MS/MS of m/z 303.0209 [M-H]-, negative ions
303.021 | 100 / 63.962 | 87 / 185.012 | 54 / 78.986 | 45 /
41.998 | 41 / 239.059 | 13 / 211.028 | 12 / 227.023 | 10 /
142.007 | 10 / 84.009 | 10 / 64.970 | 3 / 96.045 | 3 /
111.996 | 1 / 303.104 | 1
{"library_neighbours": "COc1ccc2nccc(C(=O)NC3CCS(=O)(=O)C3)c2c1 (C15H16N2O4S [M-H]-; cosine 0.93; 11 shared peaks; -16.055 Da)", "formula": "C11H13ClN2O4S", "groups": "amide; sulfone; methoxy; pyridine; aryl chloride", "smiles": "C1C(NC(=O)c2cnc(OC)c(Cl)c2)CCS1(=O)=O", "instrument": "Orbitrap ID-X, MSn scans merged into one pseudo-MS2", "collision_energy": "merged NCE 20/30/40/60"}
